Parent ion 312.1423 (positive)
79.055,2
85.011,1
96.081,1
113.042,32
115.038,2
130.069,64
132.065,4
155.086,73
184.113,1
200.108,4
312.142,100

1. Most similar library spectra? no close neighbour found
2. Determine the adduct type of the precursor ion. [M+H-H2O]+
3. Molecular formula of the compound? C19H23NO2S
4. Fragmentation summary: 155.086 C12H11+, 130.069 C6H12NS+, 113.042 C6H9S+
5. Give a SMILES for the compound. CC(C(=O)NCC1(O)CCSCC1)c1ccc2ccccc2c1
6. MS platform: Bruker timsTOF Pro 2
7. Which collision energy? 20 eV
8. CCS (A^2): 179.3
